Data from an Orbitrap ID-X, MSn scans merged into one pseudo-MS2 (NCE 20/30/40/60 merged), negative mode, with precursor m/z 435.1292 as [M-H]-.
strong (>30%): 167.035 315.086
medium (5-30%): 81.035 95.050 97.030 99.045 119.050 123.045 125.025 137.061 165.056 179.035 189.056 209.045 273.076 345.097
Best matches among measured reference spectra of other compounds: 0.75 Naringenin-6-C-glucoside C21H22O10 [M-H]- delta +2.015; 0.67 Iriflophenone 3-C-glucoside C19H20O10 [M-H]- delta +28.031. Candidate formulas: C21H24O10 (-1.1 ppm), C13H26ClFN4O9 (-1.7 ppm), C19H30Cl2N2O3S (+2.4 ppm), C14H21FN6O9 (+2.5 ppm), C16H18F2N10OS (+2.5 ppm); 127 CHNOPSFCl formulas within 5 ppm. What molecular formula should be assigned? C21H24O10. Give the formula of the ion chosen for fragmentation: C21H23O10-. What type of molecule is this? Phenylpropanoids and polyketides > Linear 1,3-diarylpropanoids. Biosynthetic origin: Shikimates and Phenylpropanoids; Flavonoids. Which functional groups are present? ketone; phenol; alcohol; benzene ring. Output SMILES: O=C(CCc1ccc(O)cc1)c1c(O)cc(O)c(C2OC(CO)C(O)C(O)C2O)c1O. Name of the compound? Nothofagin. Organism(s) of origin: Aspalathus linearis.
